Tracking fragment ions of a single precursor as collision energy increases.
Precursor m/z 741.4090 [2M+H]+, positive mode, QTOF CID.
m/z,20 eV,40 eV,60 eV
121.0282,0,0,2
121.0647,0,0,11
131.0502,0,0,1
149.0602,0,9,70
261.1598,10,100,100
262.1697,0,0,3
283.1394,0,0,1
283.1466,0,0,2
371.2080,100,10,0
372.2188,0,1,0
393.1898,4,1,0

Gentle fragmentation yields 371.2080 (C20H27N4O3+) as the main ion, while stronger fragmentation makes 261.1598 (C15H21N2O2+) the main ion.
1. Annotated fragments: 371.2080 C20H27N4O3+; 261.1598 C15H21N2O2+; 149.0602 C9H9O2+; 121.0647 C8H9O+
2. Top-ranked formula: C20H26N4O3
3. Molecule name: 1-[1-(3-cyclopropyl-1,2,4-oxadiazol-5-yl)ethyl]-4-(2-ethoxybenzoyl)piperazine
4. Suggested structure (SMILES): CCOc1ccccc1C(=O)N1CCN(C(C)c2nc(C3CC3)no2)CC1
